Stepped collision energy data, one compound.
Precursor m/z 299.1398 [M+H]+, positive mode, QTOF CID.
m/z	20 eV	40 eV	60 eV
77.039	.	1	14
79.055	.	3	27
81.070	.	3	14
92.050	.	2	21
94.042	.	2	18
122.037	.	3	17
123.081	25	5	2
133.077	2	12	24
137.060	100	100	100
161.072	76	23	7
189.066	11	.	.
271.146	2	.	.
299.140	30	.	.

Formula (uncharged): C17H18N2O3
Structure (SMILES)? c1(CC)cc(C)c(C(=O)N2CC(=O)N(C)c3ccccc32)o1
